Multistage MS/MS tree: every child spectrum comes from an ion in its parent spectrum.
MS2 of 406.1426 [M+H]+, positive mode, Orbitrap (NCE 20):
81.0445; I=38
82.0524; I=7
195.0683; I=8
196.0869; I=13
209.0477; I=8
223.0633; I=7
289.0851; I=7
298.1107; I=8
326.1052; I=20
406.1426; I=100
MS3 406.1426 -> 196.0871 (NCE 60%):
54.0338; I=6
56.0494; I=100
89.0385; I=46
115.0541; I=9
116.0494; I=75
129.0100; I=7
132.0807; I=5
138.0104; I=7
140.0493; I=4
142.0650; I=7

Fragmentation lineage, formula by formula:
C22H21ClN5O+ -(C10H11ClN2O)-> C12H10N3+
Formula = C22H20ClN5O
Class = Organoheterocyclic compounds > Diazinanes > Piperazines
Smiles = N1(c2cccc(Cl)c2)CCN(Cc2cncn2Cc2ccc(C#N)cc2)CC1=O
